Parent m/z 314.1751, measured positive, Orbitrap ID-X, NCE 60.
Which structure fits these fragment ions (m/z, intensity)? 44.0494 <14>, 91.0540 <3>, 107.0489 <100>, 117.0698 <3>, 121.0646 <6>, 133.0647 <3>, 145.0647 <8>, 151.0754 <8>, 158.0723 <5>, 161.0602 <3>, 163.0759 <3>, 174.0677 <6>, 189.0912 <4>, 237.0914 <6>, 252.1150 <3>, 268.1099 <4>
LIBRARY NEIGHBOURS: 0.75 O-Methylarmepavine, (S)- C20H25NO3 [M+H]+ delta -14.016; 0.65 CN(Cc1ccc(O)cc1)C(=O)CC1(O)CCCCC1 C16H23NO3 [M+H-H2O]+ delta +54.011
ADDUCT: [M+H]+
FORMULA: C19H23NO3
FRAGMENTS: 145.0647 C10H9O+, 107.0489 C7H7O+, 44.0494 C2H6N+
CLASS: Organoheterocyclic compounds > Isoquinolines and derivatives > Benzylisoquinolines
GROUPS: phenol, methoxy, tertiary amine, benzene ring
SMILES: COc1cc2c(cc1OC)C(Cc1ccc(O)cc1)N(C)CC2
NAME: Armepavine
REPORTED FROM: Nelumbo nucifera, Berberis integerrima, Berberis turcomanica, Nelumbo lutea and 6 more
